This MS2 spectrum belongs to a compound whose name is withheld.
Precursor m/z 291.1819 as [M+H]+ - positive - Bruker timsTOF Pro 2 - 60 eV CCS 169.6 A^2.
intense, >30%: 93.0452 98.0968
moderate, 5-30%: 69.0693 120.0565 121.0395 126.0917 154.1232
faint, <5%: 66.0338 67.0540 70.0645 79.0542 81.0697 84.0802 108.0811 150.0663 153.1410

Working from [M+H]+: M = 291.1819 - 1.0073 = 290.1746 Da.
Formula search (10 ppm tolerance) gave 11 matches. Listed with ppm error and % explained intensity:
C8H22N10S -1.2 ppm, 89%
C15H22N4O2 +1.2 ppm, 100%
C8H19FN10O +6.5 ppm, 93%
C13H21F3N4 +9.6 ppm, 90%
Selected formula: C15H22N4O2 (error +1.2 ppm, RDBE 7).
Assigned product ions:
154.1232 C9H16NO+, loss of C6H7N3O
126.0917 C7H12NO+, loss of C8H11N3O
121.0395 C6H5N2O+, loss of C9H18N2O
120.0565 C6H6N3+, loss of C9H17NO2
98.0968 C6H12N+, loss of C9H11N3O2
93.0452 C5H5N2+, loss of C10H18N2O2
81.0697 C6H9+, loss of C9H14N4O2
69.0693 C5H9+, loss of C10H14N4O2
66.0338 C4H4N+, loss of C11H19N3O2
Final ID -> Cc1cnc(C(=O)NCCCN2CCCCCC2=O)cn1 | C15H22N4O2
